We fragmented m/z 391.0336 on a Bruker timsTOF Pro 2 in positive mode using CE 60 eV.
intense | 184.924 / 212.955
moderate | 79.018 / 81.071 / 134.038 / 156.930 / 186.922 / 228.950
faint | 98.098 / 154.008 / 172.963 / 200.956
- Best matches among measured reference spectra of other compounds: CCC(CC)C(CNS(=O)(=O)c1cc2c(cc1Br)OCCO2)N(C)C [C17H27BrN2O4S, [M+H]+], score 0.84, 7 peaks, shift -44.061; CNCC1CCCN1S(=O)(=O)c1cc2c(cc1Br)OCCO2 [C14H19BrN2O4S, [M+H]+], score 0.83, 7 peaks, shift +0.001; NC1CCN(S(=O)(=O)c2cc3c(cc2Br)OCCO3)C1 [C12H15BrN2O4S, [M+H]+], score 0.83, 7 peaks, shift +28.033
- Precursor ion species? [M+H]+
- Determine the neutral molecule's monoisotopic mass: 390.0249
- Neutral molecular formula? C14H19BrN2O4S
- Fragmentation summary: 212.955 C8H6BrO2+; 184.924 C6H2BrO2+; 156.930 C5H2BrO+; 134.038 C8H6O2+; 81.071 C6H9+
- Groups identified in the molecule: primary amine, sulfonamide, benzene ring, aryl bromide
- Which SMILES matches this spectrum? NCC1CCCC1NS(=O)(=O)c1cc2c(cc1Br)OCCO2
